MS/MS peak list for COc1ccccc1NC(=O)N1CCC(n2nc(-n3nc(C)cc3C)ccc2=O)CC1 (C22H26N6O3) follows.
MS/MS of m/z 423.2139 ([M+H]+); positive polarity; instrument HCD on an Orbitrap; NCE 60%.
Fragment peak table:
{"mz_array": [67.0542,84.0807,97.0760,110.0600,133.0397,133.0761,161.0710,191.0928,201.1136,229.1087,272.1148,300.1457],
 "intensity_array": [24,5,3,3,13,5,20,100,4,17,3,12]}
